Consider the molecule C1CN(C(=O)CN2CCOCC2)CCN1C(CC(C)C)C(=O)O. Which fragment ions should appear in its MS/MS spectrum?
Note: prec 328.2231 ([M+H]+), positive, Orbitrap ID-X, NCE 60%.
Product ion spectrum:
100.075	999
70.065	92
56.049	76
